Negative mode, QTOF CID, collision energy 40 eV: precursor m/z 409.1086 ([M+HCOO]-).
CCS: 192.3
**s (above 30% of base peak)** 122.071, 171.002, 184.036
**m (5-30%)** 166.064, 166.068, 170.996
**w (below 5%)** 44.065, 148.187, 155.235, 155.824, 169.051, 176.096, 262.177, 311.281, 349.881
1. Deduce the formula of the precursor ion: C18H19ClFN4O4-
2. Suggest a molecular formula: C17H18ClFN4O2
3. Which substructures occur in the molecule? amide, benzene ring, morpholine, aryl fluoride, aryl chloride
4. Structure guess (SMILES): O=C(Cn1cc(C2CC2)nn1)N1CCOC(c2ccc(F)c(Cl)c2)C1
